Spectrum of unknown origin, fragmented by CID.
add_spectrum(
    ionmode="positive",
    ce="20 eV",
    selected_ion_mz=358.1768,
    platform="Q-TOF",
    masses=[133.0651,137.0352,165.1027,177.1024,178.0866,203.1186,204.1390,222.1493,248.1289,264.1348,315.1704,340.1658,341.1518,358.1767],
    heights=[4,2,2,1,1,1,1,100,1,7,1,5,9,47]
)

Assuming [M+H]+, subtracting the adduct gives 358.1768 - 1.0073 = 357.1695 Da for the neutral.
10 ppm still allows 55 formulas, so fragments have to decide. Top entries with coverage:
C12H23N9O2S -0.1 ppm, 99%
C16H24FN3O5 -1.3 ppm, 100%
C19H23N3O4 +1.9 ppm, 100%
Parsimony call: C19H23N3O4 (+1.9 ppm, RDBE 10) beats C16H24FN3O5, which covers the fragments equally but needs more heteroatom kinds.
The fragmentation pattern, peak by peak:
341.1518 C19H21N2O4+, loss of ammonia (H3N)
340.1658 C19H22N3O3+, loss of water (H2O)
264.1348 C13H18N3O3+, loss of C6H6O
222.1493 C13H20NO2+, loss of C6H4N2O2
133.0651 C9H9O+, loss of C10H15N3O3
Output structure CC1(C)CN(C(=O)c2cc(C(N)=O)c[nH]2)CC(COc2ccccc2)O1, formula C19H23N3O4.
